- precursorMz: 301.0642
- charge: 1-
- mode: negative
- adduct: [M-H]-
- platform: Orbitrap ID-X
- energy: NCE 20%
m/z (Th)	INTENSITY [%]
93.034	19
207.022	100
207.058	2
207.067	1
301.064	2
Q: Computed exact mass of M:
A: 302.0725
Q: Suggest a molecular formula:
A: C15H14N2O3S
Q: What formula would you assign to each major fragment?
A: 93.034 C6H5O-
Q: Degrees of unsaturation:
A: 10
Q: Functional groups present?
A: sulfone, benzene ring, imidazole
Q: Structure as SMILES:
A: O=S(=O)(CCOc1ccccc1)c1nc2ccccc2[nH]1
